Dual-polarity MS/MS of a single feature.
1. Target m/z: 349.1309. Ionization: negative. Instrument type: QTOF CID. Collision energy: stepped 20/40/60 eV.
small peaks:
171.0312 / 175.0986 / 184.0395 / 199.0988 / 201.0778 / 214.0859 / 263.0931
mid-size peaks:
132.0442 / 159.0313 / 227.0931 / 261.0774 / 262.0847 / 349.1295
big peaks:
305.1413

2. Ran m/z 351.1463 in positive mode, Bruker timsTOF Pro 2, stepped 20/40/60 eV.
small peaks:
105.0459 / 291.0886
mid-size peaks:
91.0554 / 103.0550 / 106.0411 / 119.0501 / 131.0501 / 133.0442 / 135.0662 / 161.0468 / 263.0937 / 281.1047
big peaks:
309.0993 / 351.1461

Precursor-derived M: 350.1382 from 349.1309 as [M-H]-, 350.1390 from 351.1463 as [M+H]+.
{"formula": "C19H18N4O3", "fragments": "from the [M+H]+ precursor, 309.0993 C16H13N4O3+; 263.0937 C15H11N4O+; 161.0468 C7H5N4O+; 131.0501 C9H7O+; 119.0501 C8H7O+", "smiles": "CC(C)n1ncc2cc(NC(=O)C3Cc4ccccc4C(=O)O3)cnc21"}
